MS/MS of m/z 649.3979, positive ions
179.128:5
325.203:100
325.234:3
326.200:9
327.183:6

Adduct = [2M+H]+
Neutral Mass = 324.1950
Formula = C19H24N4O
Fragments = 325.203 C19H25N4O+, 179.128 C9H15N4+
Rdbe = 10
Smiles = N(c1cccnn1)C1CCN(C(=O)CCCc2ccccc2)CC1
Name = 4-phenyl-1-{4-[(pyridazin-3-yl)amino]piperidin-1-yl}butan-1-one
Instrument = Bruker timsTOF Pro 2
Collision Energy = 40 eV
Ccs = 248.7
